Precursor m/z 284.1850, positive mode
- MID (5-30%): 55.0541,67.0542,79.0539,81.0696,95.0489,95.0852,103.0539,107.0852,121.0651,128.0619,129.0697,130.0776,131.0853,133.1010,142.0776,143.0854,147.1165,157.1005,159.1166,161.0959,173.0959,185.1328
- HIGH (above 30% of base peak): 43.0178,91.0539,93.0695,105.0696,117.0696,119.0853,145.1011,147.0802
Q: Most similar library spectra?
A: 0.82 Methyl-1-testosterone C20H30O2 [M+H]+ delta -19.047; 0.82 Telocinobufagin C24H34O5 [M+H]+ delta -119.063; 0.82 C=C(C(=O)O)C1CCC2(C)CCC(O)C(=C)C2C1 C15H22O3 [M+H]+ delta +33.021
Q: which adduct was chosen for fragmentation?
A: [M+NH4]+
Q: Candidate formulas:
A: C9H23N4O3P (+1.5 ppm), C13H24F2OS (-1.6 ppm), C15H22O4 (-2.4 ppm); 7 CHNOPSFCl formulas within 5 ppm
Q: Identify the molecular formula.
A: C15H22O4
Q: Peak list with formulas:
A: 145.1011 C11H13+, 119.0853 C9H11+, 117.0696 C9H9+, 105.0696 C8H9+, 91.0539 C7H7+
Q: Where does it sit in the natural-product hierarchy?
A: Terpenoids; Sesquiterpenoids
Q: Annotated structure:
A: C=C(C(=O)O)C1CCC2(C)CCC(O)C2(C(C)=O)C1
Q: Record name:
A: Cyperanic acid
Q: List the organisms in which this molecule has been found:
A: Dittrichia viscosa
Q: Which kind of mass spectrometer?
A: Orbitrap ID-X
Q: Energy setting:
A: NCE 60
